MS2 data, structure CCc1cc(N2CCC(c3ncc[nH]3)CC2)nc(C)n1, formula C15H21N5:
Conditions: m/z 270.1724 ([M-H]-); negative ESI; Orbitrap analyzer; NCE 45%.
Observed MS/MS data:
106.0530,"5" "C6H6N2-"
121.0764,"100" "C7H9N2-"
133.0764,"6" "C8H9N2-"
136.0873,"85" "C7H10N3-"
270.1704,"2" "C15H20N5-"
